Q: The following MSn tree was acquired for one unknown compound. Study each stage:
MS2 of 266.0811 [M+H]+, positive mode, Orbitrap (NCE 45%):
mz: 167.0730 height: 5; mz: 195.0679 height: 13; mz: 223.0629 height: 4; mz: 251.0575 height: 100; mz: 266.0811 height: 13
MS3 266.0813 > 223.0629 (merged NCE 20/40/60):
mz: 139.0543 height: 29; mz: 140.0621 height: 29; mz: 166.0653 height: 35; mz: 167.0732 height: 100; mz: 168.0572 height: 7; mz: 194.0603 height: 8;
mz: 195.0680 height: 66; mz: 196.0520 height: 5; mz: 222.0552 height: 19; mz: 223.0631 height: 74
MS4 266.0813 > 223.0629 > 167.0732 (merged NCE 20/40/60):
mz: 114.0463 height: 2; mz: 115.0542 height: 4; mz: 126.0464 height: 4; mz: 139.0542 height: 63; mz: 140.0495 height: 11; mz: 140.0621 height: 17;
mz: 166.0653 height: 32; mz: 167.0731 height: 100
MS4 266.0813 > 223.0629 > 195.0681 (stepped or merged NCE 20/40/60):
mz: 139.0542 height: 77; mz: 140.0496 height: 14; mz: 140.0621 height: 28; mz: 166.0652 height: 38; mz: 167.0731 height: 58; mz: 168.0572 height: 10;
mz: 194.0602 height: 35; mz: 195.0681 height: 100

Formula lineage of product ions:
C16H12NO3+ -(C2H3O)-> C14H9NO2+ -(C2O2)-> C12H9N+
C16H12NO3+ -(C2H3O)-> C14H9NO2+ -(CO)-> C13H9NO+
1. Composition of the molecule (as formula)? C16H11NO3
2. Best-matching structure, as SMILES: COc1cc2c3c(cc4ccccc4c3c1O)NC2=O
3. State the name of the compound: Piperolactam A
4. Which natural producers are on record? Piper longum, Houttuynia cordata, Piper sanctum, Piper auritum and others
